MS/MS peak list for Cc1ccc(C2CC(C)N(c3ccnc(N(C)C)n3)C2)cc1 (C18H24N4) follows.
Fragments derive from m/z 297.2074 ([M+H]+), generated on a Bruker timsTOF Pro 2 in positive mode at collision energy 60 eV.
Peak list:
big peaks: [95.061	105.071	115.055	122.072]
mid-size peaks: [80.037	91.055	95.049	107.049	108.057	117.071	129.071	149.083	151.098	158.097	163.099	165.115]
Ion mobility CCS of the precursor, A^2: 177.8
